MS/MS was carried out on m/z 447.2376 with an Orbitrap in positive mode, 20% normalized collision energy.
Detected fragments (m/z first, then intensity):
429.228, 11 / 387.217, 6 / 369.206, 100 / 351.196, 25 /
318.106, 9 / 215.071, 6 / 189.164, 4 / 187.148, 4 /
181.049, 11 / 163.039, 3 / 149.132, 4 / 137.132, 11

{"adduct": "[M+H]+", "formula": "C25H34O7", "groups": "ester; aldehyde; phenol; alcohol; benzene ring", "smiles": "CC(=O)OC1C(O)CC2(C)C(CCC(C)C23Cc2c(O)cc(CO)c(C=O)c2O3)C1(C)C"}
